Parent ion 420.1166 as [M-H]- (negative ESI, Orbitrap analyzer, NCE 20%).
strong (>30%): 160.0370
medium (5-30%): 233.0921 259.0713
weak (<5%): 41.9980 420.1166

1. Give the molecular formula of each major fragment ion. 259.0713 C13H11N2O4-, 233.0921 C12H13N2O3-
2. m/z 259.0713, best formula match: C13H11N2O4-
3. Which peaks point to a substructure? 41.9980 = cyanate
4. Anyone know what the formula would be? C20H18F3N3O4
5. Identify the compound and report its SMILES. O=C(NCC1CC(=O)N(c2ccc3c(c2)OCO3)C1)Nc1cccc(C(F)(F)F)c1
